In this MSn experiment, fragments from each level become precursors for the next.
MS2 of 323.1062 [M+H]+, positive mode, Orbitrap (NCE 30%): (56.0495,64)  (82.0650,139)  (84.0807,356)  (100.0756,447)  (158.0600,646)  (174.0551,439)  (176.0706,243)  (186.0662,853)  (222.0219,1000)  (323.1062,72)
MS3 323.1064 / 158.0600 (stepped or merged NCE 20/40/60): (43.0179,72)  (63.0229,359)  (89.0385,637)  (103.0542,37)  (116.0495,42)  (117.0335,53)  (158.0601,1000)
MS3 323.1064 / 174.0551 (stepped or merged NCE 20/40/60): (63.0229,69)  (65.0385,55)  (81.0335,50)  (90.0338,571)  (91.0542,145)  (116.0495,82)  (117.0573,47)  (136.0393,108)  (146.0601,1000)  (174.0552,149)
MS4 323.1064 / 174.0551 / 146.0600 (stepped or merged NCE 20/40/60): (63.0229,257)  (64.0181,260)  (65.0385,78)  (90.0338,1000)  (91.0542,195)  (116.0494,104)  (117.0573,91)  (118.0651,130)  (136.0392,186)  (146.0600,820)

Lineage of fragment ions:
C15H19N2O4S+, minus C5H11NO3S gives C10H8NO+
- Which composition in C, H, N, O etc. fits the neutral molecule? C15H18N2O4S
- Molecular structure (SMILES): Cc1nc(-c2ccc(S(=O)(=O)N3CCC(CO)C3)cc2)co1
